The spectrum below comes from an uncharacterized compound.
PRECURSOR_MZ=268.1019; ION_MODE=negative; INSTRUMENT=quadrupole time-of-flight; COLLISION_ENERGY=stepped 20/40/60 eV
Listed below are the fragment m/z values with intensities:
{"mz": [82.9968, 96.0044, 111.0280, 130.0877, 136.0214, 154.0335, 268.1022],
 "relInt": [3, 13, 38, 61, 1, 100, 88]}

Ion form [M-H]-; neutral M computed as 268.1019 + 1.0073 = 269.1092.
Only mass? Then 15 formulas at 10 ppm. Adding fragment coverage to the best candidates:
C13H19NO3S +2.3 ppm, 100%
C7H20N5O2PS +6.1 ppm, 99%
C10H17F2NO5 +6.3 ppm, 74%
The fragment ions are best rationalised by C13H19NO3S (delta +2.3 ppm, RDBE 5).
Annotated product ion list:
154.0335 C7H8NOS-, loss of C6H10O2
130.0877 C6H12NO2-, loss of C7H6OS
111.0280 C6H7S-, loss of C7H11NO3
96.0044 C5H4S-, loss of C8H14NO3
Taken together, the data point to 3-methyl-3-[3-(thiophen-3-yl)propanamido]pentanoic acid (C13H19NO3S; CCC(C)(CC(=O)O)NC(=O)CCc1ccsc1).
